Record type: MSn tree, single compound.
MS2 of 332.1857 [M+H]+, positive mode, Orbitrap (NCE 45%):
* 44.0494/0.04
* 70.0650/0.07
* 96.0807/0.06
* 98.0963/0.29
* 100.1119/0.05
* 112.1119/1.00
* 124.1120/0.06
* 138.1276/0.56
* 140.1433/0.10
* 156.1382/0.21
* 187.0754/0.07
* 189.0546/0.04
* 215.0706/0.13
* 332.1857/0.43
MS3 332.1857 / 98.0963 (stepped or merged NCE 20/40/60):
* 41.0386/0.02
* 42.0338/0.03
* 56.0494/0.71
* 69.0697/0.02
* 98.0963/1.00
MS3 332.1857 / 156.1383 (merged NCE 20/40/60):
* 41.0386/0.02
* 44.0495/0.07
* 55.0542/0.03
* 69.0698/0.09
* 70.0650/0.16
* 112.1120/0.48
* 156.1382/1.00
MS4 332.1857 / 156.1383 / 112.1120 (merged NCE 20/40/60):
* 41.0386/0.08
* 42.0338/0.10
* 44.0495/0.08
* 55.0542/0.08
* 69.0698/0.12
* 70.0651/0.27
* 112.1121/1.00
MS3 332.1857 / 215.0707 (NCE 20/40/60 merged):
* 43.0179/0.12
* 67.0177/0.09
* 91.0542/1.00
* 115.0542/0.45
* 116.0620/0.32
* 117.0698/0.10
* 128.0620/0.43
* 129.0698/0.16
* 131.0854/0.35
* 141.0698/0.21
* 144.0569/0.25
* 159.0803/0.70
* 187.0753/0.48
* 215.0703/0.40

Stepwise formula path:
C19H26NO4+, minus C13H14O4 gives C6H12N+
C19H26NO4+, minus C10H8O3 gives C9H18NO+, minus C2H4O gives C7H14N+
C19H26NO4+, minus C6H15NO gives C13H11O3+
{"formula": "C19H25NO4", "smiles": "Cc1cc(=O)oc2cc(OCC(O)CN3CCC(C)CC3)ccc12"}
